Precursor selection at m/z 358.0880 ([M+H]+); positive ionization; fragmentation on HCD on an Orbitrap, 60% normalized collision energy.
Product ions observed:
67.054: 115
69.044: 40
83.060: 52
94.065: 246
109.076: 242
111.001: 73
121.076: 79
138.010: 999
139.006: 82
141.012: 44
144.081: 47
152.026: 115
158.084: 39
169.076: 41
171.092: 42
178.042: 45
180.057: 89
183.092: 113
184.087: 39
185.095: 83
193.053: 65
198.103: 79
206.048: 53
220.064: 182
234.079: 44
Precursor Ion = C17H17ClN5S+
Formula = C17H16ClN5S
Rdbe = 12
Smiles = CC(C)c1c(NCc2nc(C#N)cs2)cnn1-c1ccccc1Cl
Name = 2-({[1-(2-chlorophenyl)-5-(propan-2-yl)-1H-pyrazol-4-yl]amino}methyl)-1,3-thiazole-4-carbonitrile
